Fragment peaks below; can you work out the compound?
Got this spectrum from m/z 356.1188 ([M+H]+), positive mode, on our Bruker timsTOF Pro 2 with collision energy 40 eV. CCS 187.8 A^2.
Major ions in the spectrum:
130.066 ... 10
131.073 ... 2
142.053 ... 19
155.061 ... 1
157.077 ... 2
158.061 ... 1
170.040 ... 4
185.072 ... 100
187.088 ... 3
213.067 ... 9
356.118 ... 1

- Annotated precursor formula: C17H18N5O2S+
- Major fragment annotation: 213.067 C12H9N2O2+; 187.088 C11H11N2O+; 185.072 C11H9N2O+; 170.040 C6H8N3OS+; 142.053 C9H6N2+
- Propose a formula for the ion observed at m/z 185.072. C11H9N2O+
- Candidate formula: C17H17N5O2S
- Note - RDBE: 12
- SMILES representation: Cc1ccc(-n2ccc(=O)c(C(=O)Nc3nnc(C(C)C)s3)n2)cc1
